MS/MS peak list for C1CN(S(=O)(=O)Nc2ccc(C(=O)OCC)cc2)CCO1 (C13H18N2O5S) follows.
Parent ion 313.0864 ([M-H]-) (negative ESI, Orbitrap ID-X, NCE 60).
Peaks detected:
m/z | Intensität | Zuordnung
:-: | :-: | :-:
134.0240 | 0.05 | C7H4NO2-
135.0318 | 0.12 | C7H5NO2-
162.0552 | 0.06 | C9H8NO2-
163.0629 | 1.00 | C9H9NO2-
164.0707 | 0.03 | C9H10NO2-
